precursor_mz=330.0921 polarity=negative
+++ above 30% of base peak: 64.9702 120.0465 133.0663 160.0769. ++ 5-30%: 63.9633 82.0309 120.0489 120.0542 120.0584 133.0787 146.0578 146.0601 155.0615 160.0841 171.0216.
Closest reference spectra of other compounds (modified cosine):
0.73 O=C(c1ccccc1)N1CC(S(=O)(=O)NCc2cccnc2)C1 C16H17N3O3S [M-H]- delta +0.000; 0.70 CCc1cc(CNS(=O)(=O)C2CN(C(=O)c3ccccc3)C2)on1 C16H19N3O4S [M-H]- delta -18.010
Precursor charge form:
[M-H]-
Formula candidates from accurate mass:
C16H17N3O3S (+0.9 ppm), C19H13F4N (+2.9 ppm), C13H24ClF2NS2 (-3.9 ppm), C14H22NO4PS (-4.0 ppm), C10H17ClF3N5O2 (-8.8 ppm); 65 CHNOPSFCl formulas within 10 ppm
Give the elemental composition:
C16H17N3O3S
Major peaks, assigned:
160.0769 C10H10NO-, 133.0663 C9H9O-, 120.0465 C7H6NO-, 64.9702 HO2S-, 63.9633 O2S-
Neutral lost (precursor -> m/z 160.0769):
C6H6N2O2S
Ring/double-bond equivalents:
10
Annotated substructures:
amide; sulfonamide; benzene ring; pyridine
SMILES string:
O=C(c1ccccc1)N1CC(S(=O)(=O)NCc2ccccn2)C1
Library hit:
1-benzoyl-N-[(pyridin-2-yl)methyl]azetidine-3-sulfonamide
Which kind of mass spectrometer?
Bruker timsTOF Pro 2
Which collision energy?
40 eV
CCS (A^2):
181.8
